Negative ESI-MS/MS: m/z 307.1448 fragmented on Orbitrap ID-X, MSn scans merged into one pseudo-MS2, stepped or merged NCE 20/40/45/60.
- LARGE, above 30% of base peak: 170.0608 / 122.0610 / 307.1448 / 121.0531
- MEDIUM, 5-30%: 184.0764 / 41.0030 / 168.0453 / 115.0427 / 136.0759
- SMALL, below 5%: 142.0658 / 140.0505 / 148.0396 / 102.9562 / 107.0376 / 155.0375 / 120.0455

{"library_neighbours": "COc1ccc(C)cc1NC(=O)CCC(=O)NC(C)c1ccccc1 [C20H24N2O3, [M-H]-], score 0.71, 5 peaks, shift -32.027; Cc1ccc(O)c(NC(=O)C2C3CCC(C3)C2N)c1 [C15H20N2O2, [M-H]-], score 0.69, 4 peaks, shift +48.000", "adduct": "[M-H]-", "candidate_formulas": "C9H18F2N8O2 (0.0 ppm), C19H20N2O2 (-1.3 ppm), C11H22ClFN6O (-2.2 ppm), C13H26Cl2N4 (-4.5 ppm); 13 CHNOPSFCl formulas within 5 ppm", "formula": "C19H20N2O2", "fragments": "170.0608 C11H8NO-; 168.0453 C11H6NO-; 142.0658 C10H8N-; 136.0759 C8H10NO-; 122.0610 C7H8NO-; 121.0531 C7H7NO-; 115.0427 C8H5N-; 41.0030 C2HO-", "smiles": "COc1ccc(C)cc1NC(=O)CCc1cccc2[nH]ccc12", "name": "3-(1H-INDOL-4-YL)-N-(2-METHOXY-5-METHYLPHENYL)PROPANAMIDE"}
